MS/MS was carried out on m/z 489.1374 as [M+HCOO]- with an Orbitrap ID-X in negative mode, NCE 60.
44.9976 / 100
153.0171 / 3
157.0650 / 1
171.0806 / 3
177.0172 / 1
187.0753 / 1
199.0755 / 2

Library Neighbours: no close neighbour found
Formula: C24H25FO5S
Groups: alcohol, benzene ring, thiophene, aryl fluoride
Smiles: Cc1ccc(C2OC(CO)C(O)C(O)C2O)cc1Cc1ccc(-c2ccc(F)cc2)s1
Name: Canagliflozin
